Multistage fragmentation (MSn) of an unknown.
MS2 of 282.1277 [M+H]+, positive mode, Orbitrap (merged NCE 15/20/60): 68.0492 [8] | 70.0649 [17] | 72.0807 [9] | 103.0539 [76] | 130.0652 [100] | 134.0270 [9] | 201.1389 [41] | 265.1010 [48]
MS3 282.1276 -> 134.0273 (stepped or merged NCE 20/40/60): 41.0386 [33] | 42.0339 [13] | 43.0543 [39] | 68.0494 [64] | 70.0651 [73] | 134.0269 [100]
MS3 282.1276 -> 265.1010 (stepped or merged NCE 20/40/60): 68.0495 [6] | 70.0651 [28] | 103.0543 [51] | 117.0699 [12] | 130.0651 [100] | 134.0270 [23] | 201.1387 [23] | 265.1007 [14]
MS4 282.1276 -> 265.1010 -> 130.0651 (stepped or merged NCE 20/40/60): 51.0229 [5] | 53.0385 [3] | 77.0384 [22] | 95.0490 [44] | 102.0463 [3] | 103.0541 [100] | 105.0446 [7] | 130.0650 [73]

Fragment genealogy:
C13H20N3O2S+ -(C9H12N2)-> C4H8NO2S+
C13H20N3O2S+ -(H3N)-> C13H17N2O2S+ -(C4H9NO2S)-> C9H8N+
- Suggest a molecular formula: C13H19N3O2S
- Tentative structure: NC1c2ccccc2CC1NS(=O)(=O)N1CCCC1
